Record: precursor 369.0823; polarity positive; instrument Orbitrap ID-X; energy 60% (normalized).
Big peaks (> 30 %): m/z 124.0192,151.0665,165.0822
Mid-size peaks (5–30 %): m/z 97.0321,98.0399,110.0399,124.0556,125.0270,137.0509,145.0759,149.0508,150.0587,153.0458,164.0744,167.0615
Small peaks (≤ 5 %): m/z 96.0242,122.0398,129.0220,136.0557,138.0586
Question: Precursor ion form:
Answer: [M+H]+
Question: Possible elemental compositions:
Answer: C15H14F2N4O3S (-1.2 ppm), C18H19ClFO3P (+1.6 ppm), C10H18ClN6O5P (-4.0 ppm), C13H14ClFN8S (+4.2 ppm); 79 CHNOPSFCl formulas within 5 ppm
Question: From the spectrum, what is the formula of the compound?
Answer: C15H14F2N4O3S
Question: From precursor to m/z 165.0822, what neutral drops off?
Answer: C6H5FN2O3S
Question: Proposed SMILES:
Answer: CN1c2ccc(F)cc2N(CCNC(=O)c2ccncc2F)S1(=O)=O
